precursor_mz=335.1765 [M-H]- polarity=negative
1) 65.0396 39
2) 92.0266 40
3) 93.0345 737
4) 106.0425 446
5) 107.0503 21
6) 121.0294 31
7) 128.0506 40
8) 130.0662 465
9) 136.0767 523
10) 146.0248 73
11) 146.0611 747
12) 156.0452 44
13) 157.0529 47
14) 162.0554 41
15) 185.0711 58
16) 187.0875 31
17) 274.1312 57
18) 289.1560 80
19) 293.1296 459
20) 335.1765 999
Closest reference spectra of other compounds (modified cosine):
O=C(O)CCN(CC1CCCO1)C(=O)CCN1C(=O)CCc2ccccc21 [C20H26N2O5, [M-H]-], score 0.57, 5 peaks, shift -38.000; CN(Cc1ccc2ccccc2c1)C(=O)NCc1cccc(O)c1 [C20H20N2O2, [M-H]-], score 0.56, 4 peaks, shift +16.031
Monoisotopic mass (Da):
336.1838
Formula:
C21H24N2O2
Which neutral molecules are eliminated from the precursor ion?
C3H6 (propene) to 293.1296
Assigned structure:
CC(C)Oc1cccc(CN(C)C(=O)Cc2c[nH]c3ccccc23)c1
Instrument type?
Orbitrap ID-X, MSn scans merged into one pseudo-MS2
Energy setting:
merged NCE 20/40/45/60
